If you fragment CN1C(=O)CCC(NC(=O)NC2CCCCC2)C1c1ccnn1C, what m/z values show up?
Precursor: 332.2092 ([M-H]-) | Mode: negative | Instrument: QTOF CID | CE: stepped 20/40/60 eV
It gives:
- INTENSE, above 30% of base peak: 141.104; 332.211
- MODERATE, 5-30%: 81.045; 82.029; 95.061; 125.073; 207.124
- FAINT, below 5%: 123.091; 190.098
